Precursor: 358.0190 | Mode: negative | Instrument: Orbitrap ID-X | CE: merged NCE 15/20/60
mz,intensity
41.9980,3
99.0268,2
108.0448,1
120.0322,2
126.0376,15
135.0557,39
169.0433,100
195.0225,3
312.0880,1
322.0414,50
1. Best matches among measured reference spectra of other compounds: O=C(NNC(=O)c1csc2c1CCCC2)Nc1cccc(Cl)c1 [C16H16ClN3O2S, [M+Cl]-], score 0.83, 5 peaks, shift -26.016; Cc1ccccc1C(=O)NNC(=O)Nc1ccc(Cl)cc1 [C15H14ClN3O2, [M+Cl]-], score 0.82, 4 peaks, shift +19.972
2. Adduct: [M+Cl]-
3. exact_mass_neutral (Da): 323.0495
4. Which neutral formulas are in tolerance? C14H14ClN3O2S (+0.2 ppm), C10H12F2N3O5P (+4.1 ppm), C10H12F6NO2P (-4.3 ppm); 44 CHNOPSFCl formulas within 5 ppm
5. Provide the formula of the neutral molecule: C14H14ClN3O2S
6. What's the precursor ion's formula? C14H14Cl2N3O2S-
7. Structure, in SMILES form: Cc1sc(NC(=O)Nc2ccc(Cl)cc2)c(C(N)=O)c1C
